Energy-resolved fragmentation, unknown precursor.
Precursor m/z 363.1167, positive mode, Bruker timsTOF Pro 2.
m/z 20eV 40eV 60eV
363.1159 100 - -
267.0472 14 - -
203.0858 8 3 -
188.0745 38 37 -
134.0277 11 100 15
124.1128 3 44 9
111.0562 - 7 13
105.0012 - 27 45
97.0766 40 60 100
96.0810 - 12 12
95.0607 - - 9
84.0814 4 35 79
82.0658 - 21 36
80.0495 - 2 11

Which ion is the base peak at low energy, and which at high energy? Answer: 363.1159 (C13H23N4O4S2+) and 97.0766 (C5H9N2+), respectively.
1. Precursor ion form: [M+H]+
2. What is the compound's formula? C13H22N4O4S2
3. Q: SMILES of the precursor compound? Cc1cnn(C)c1S(=O)(=O)NC1CCCN(S(=O)(=O)C2CC2)C1
